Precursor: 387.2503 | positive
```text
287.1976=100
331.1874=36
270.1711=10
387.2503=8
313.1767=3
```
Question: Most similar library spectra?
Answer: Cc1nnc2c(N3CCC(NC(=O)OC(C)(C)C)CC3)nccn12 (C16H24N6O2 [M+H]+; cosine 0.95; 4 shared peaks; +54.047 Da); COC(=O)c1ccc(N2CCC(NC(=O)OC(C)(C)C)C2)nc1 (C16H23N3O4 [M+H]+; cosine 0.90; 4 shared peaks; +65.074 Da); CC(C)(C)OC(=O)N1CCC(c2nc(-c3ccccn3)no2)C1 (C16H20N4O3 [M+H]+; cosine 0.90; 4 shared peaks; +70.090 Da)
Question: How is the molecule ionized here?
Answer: [M+H]+
Question: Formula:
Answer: C20H30N6O2
Question: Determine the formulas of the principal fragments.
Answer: 331.1874 C16H23N6O2+; 287.1976 C15H23N6+; 270.1711 C15H20N5+
Question: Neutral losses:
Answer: C4H8 (butene) to 331.1874, C5H8O2 (a Boc group, as isobutene + CO2) to 287.1976
Question: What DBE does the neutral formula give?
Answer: 9
Question: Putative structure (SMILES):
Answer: Cc1nn(-c2nccnc2N2CCC(NC(=O)OC(C)(C)C)CC2)c(C)c1C
Question: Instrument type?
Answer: Orbitrap ID-X
Question: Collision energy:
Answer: NCE 20
